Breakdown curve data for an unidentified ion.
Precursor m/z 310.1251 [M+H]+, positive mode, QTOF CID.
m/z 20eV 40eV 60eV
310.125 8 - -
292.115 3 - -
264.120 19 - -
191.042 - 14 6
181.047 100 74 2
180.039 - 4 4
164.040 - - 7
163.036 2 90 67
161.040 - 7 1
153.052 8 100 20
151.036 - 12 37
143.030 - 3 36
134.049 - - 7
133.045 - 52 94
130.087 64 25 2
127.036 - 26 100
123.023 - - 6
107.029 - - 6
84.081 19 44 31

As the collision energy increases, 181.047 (C10H7F2O+) gives way to 127.036 (C7H5F2+) as the dominant ion.
Q: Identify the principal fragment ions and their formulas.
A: 264.120 C15H16F2NO+; 181.047 C10H7F2O+; 163.036 C10H5F2+; 153.052 C9H7F2+; 151.036 C9H5F2+; 130.087 C6H12NO2+; 127.036 C7H5F2+; 84.081 C5H10N+
Q: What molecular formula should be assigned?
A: C16H17F2NO3
Q: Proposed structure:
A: O=C(O)C1CCCCN1C(=O)C1CC1c1ccc(F)cc1F
